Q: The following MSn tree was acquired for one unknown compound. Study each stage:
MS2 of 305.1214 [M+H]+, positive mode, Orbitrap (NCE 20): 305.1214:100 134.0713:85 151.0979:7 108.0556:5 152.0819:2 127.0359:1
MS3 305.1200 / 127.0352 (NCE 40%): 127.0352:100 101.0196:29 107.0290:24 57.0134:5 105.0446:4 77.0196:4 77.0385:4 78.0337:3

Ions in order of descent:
C15H15F2N4O+, minus C8H10N4O gives C7H5F2+
{"formula": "C15H14F2N4O", "name": "2-(2,4-difluorophenyl)-N-[1-(pyrazin-2-yl)azetidin-3-yl]acetamide", "smiles": "Fc1ccc(CC(=O)NC2CN(c3cnccn3)C2)c(F)c1"}
